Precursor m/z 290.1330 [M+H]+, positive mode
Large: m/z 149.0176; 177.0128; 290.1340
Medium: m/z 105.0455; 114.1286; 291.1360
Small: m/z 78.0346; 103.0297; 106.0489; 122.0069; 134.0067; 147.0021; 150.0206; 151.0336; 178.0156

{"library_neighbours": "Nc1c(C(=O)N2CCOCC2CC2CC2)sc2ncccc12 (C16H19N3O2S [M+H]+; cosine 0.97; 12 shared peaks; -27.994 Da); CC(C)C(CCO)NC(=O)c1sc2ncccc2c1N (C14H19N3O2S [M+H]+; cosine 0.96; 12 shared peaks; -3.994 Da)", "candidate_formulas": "C15H19N3OS (+2.9 ppm), C7H15F4N7O (-5.9 ppm), C10H19F4N3S (+7.4 ppm); 27 CHNOPSFCl formulas within 10 ppm", "formula": "C15H19N3OS", "fragments": "177.0128 C8H5N2OS+, 149.0176 C7H5N2S+, 114.1286 C7H16N+", "groups": "amide, pyridine, piperidine, thiophene", "smiles": "c1(N)c(C(=O)N2CCC(CC)CC2)sc2ncccc12", "name": "2-(4-ethylpiperidine-1-carbonyl)thieno[2,3-b]pyridin-3-amine", "instrument": "Bruker timsTOF Pro 2", "collision_energy": "20/40/60 eV combined", "ccs": "172.2"}
